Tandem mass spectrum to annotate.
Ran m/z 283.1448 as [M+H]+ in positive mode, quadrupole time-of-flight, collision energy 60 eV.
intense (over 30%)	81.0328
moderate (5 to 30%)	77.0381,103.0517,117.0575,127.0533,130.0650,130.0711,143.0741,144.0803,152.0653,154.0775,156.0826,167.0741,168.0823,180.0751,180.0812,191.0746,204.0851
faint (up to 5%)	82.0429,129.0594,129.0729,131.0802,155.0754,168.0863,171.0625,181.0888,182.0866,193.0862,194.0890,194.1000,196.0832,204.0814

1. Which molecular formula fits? C17H18N2O2
2. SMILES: O=C(CCCc1c[nH]c2ccccc12)NCc1ccco1
3. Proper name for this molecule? N-[(furan-2-yl)methyl]-4-(1H-indol-3-yl)butanamide
